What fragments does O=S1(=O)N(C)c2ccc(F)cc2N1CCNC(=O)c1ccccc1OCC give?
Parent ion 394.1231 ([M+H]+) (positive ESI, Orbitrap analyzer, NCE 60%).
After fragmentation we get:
mz <- c(55.018, 65.038, 91.054, 93.070, 95.049, 103.054, 121.028, 121.064, 131.049, 145.076, 149.060, 151.067, 164.074, 165.082)
intensity <- c(62, 36, 78, 190, 34, 119, 698, 999, 217, 21, 147, 28, 20, 86)
ann <- c("C3H3O+", "C5H5+", "C7H7+", "C7H9+", "C6H7O+", "C8H7+", "C7H5O2+", "C8H9O+", "C9H7O+", "C9H9N2+", "C9H9O2+", "C8H8FN2+", NA, "C9H10FN2+")
